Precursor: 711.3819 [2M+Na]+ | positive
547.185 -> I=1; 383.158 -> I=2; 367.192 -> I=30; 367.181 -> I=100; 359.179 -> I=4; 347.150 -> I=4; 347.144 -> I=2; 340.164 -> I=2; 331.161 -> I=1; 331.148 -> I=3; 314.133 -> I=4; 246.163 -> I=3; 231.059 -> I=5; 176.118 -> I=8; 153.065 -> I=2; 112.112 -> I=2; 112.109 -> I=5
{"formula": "C17H24N6O2", "name": "6-{1-[3-(methoxymethyl)-1-methyl-1H-pyrazole-4-carbonyl]pyrrolidin-2-yl}-N,N-dimethylpyridazin-3-amine", "smiles": "COCc1nn(C)cc1C(=O)N1CCCC1c1ccc(N(C)C)nn1", "instrument": "Bruker timsTOF Pro 2", "collision_energy": "60 eV", "ccs": "256.5"}
